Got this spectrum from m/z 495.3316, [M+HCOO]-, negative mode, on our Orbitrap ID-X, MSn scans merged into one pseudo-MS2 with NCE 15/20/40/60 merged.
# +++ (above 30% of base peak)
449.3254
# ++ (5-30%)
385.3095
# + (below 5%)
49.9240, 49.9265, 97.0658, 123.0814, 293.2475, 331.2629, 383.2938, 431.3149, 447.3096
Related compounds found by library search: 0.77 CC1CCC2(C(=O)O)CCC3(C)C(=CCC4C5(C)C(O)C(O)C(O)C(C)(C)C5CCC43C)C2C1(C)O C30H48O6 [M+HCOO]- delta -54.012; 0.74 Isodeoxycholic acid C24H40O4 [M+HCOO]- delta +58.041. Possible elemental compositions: C27H46O5 (-2.5 ppm), C25H45F3O3 (+2.9 ppm), C23H50N2O2S2 (+4.5 ppm); 16 CHNOPSFCl formulas within 5 ppm. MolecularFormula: C27H46O5. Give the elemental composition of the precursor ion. C28H47O7-. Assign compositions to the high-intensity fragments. 449.3254 C27H45O5-; 385.3095 C26H41O2-; 331.2629 C22H35O2-. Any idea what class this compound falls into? Lipids and lipid-like molecules > Steroids and steroid derivatives > Bile acids, alcohols and derivatives. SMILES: CCC1C(O)C2C(CC(O)C3(C)C(C(C)CC(C)C(=O)O)CCC23)C2(C)CCC(O)CC12.
